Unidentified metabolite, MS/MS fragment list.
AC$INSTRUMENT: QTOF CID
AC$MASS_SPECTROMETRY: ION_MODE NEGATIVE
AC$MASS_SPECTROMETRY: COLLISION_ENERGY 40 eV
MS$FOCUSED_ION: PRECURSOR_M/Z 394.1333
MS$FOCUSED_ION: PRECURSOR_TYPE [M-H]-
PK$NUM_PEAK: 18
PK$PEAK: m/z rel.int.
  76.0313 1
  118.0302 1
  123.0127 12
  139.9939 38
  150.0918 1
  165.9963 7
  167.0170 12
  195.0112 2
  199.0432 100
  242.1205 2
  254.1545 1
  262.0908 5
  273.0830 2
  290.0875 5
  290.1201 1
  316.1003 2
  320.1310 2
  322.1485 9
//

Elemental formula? C19H25NO6S. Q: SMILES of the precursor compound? COCCS(=O)(=O)c1ccc(C(=O)N2C(C(=O)O)CC3CCCCC32)cc1.
